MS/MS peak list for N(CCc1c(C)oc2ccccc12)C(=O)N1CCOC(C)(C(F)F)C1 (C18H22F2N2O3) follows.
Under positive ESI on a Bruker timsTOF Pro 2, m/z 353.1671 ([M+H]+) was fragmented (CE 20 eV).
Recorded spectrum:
353.168 / 0.99 "C18H23F2N2O3+"
207.094 / 0.13 "C8H13F2N2O2+"
202.087 / 0.14
195.095 / 0.08 "C7H13F2N2O2+"
178.068 / 0.99 "C7H10F2NO2+"
159.081 / 1.00 "C11H11O+"
152.088 / 0.80 "C6H12F2NO+"
Ion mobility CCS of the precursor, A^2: 174.9
